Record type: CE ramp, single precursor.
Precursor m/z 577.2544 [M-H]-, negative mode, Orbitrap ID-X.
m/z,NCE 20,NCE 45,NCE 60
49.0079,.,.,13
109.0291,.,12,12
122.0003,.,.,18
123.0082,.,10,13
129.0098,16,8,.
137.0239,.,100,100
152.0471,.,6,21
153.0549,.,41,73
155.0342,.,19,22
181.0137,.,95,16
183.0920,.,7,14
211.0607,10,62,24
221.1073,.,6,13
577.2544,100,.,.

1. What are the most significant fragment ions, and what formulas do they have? 221.1073 C15H13N2-, 211.0607 C10H11O5-, 183.0920 C12H11N2-, 155.0342 C7H7O4-, 153.0549 C8H9O3-, 152.0471 C8H8O3-, 109.0291 C6H5O2-, 49.0079 C4H-
2. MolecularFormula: C32H38N2O8
3. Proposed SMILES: COC(=O)C1C2CC3c4[nH]c5ccccc5c4CCN3CC2CC(OC(=O)c2cc(OC)c(OC)c(OC)c2)C1OC
4. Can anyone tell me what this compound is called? Deserpidine
